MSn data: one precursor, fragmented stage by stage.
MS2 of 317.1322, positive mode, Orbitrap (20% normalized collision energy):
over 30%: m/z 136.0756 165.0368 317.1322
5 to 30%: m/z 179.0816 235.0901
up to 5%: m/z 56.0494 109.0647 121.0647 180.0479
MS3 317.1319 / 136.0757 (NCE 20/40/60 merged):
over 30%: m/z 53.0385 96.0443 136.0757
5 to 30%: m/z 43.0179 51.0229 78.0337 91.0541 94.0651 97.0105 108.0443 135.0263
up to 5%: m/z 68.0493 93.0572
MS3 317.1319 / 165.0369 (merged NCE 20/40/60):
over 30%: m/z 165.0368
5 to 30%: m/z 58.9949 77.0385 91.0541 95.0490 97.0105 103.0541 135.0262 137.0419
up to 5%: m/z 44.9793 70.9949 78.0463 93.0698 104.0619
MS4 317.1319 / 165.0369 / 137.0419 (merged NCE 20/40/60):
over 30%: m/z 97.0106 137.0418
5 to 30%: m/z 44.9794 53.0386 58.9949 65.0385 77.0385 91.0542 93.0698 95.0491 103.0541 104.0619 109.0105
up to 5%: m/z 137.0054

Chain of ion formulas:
C17H21N2O2S+, minus C9H11NOS gives C8H10NO+
C17H21N2O2S+, minus C8H12N2O gives C9H9OS+, minus CO gives C8H9S+
Adduct: [M+H]+
Formula: C17H20N2O2S
Smiles: CCC(=NNC(=O)c1csc2c1CCCC2)c1ccc(C)o1
